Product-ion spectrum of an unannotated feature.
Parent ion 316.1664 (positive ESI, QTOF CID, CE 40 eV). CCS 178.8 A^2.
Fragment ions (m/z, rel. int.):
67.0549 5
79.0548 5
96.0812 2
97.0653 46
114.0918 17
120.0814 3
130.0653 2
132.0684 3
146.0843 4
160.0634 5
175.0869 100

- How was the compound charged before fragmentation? [M+H]+
- Proposed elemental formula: C17H21N3O3
- Detected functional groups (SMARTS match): amide, primary amine, benzene ring
- Proposed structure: c1coc(-c2cc(NC(=O)C(N)C3CCOCC3)ccc2C)n1
